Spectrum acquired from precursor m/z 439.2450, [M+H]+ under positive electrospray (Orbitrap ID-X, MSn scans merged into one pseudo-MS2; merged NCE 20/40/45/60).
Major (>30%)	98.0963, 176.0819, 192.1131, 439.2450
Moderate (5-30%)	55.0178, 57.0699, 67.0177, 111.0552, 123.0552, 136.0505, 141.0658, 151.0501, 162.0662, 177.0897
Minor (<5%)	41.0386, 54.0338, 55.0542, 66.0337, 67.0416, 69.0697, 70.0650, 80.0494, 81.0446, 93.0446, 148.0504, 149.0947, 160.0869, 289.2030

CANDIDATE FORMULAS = C23H30N6O3 (-0.5 ppm), C15H32ClFN10O2 (-1.1 ppm), C16H35F4N4O3P (-1.3 ppm), C17H35ClF4N4O2 (-1.7 ppm), C20H36F2N2O4S (+3.1 ppm); 52 CHNOPSFCl formulas within 5 ppm
FORMULA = C23H30N6O3
FRAGMENTS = 192.1131 C10H14N3O+, 177.0897 C9H11N3O+, 176.0819 C9H10N3O+, 162.0662 C8H8N3O+, 151.0501 C7H7N2O2+, 136.0505 C6H6N3O+, 98.0963 C6H12N+, 55.0178 C3H3O+
SMILES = Cc1cc(=O)n(CC(=O)N2CCC(COc3ccc4nc(C(C)(C)C)cn4n3)CC2)cn1
